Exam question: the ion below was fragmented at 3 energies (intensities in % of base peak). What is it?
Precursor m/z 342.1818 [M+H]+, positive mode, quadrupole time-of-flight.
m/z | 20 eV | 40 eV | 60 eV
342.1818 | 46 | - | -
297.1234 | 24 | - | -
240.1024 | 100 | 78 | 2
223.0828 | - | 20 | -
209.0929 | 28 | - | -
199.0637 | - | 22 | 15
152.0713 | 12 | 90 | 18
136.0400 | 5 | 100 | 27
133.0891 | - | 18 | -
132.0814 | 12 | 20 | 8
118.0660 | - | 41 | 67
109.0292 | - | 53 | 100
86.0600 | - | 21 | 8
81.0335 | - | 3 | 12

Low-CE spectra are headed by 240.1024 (C15H14NO2+); high-CE spectra are headed by 109.0292 (C6H5O2+).
{"formula": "C19H23N3O3", "smiles": "CCNC(=O)CNC(=O)c1ccoc1CN1c2ccccc2CC1C"}
